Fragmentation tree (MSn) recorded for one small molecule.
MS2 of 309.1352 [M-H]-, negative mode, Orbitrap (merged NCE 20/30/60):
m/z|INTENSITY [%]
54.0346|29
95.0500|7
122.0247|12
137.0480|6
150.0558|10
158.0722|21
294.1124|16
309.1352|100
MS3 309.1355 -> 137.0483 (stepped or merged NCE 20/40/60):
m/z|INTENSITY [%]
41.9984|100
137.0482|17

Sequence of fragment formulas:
C17H17N4O2- -(C10H10N3)-> C7H7NO2-
1. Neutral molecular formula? C17H18N4O2
2. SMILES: Cc1cc(C(=O)NCc2cc(-c3ccncc3)nn2C)c(C)o1
